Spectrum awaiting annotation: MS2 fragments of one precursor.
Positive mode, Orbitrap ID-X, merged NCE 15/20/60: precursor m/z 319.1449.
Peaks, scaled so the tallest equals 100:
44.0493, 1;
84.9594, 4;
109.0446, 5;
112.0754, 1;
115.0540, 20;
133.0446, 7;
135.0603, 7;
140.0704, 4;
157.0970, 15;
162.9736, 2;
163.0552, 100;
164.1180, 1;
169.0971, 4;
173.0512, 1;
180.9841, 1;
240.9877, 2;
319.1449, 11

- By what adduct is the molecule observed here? [M+H]+
- Based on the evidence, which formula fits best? C17H19FN2O3
- What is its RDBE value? 9
- Functional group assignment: amide; lactam; benzene ring; furan; aryl fluoride
- Structure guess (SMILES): Cc1c(CNC(=O)C2CCN(C)C(=O)C2)oc2ccc(F)cc12
